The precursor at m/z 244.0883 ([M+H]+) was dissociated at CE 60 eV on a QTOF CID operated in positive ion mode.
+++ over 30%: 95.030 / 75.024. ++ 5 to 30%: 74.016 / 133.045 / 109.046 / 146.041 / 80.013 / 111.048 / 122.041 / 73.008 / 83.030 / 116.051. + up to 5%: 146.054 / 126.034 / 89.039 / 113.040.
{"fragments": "109.046 C7H6F+; 95.030 C6H4F+; 80.013 C4H2NO+; 73.008 C6H+", "diagnostic_ions": "109.046 = fluorobenzyl", "formula": "C13H10FN3O", "smiles": "n1(CCC#N)nc(-c2ccc(F)cc2)ccc1=O"}
